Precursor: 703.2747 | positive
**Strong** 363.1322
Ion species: [2M+Na]+
Neutral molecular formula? C19H20N2O4
Formula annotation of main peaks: 363.1322 C19H20N2NaO4+
MS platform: Bruker timsTOF Pro 2
Energy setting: 40 eV
Collision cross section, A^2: 257.2
